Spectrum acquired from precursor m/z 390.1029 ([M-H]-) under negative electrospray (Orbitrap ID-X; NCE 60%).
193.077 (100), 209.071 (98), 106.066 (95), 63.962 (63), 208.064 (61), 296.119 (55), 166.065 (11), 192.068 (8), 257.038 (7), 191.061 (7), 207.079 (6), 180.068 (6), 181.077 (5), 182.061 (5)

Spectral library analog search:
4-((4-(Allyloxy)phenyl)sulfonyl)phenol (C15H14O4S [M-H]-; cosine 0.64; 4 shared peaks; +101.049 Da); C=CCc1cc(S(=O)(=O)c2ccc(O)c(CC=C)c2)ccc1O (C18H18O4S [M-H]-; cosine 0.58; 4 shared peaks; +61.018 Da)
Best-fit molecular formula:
C20H17N5O2S
Which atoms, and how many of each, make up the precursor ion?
C20H16N5O2S-
Fragment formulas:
106.066 C7H8N-, 63.962 O2S-
Which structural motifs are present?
aniline nitrogen; sulfonamide; benzene ring
Structure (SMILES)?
Cc1ccccc1NS(=O)(=O)c1ccc(-c2ccc(-n3cnnn3)cc2)cc1
